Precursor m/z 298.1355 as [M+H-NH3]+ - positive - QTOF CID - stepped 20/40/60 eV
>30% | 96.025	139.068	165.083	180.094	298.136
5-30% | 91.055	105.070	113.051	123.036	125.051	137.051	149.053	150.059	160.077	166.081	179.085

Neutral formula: C17H19FN4O. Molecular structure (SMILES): NC(C(=O)N1CCN(c2ccc(F)cn2)CC1)c1ccccc1.
